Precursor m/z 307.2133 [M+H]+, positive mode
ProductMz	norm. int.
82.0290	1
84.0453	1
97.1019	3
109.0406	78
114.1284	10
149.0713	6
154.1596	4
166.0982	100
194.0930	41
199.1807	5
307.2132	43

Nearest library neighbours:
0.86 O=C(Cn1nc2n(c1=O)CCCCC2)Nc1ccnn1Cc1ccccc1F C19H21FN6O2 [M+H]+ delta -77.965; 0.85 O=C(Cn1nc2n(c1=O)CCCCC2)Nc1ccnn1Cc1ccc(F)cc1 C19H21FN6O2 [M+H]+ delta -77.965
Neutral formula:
C16H26N4O2
Unsaturation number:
6
Top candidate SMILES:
Cc1[nH]ncc1C(=O)NC(C)(C)C(=O)NCC1CCCCC1
Which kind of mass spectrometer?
Bruker timsTOF Pro 2
CE:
20/40/60 eV combined
Collision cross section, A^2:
193.0
